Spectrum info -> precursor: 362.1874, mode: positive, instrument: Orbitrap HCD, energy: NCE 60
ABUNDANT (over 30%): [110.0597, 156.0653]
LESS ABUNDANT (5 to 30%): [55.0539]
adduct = [M+H]+
formula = C19H24FN3O3
rdbe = 9
groups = amide; tertiary amine; benzene ring; morpholine; aryl fluoride
smiles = CCCc1nc(C(=O)NCC(c2ccc(F)cc2)N2CCOCC2)co1
